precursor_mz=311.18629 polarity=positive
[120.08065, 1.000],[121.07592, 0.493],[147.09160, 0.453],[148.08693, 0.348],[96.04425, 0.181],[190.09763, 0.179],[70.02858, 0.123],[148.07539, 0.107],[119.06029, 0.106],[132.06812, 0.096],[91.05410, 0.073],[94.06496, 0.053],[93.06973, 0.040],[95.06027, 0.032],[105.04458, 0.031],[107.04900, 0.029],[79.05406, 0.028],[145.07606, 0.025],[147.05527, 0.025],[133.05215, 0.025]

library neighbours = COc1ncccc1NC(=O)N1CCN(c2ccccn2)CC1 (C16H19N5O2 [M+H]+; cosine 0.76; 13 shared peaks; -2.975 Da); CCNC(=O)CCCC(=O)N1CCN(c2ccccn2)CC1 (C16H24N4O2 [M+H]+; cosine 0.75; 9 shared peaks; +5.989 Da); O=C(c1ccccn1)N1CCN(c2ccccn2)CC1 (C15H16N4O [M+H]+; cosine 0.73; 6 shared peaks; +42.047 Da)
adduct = [M+H]+
formula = C18H22N4O
smiles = Cc1ccc(N(C)C(=O)N2CCN(c3ccccn3)CC2)cc1
instrument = Orbitrap ID-X
collision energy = NCE 60%
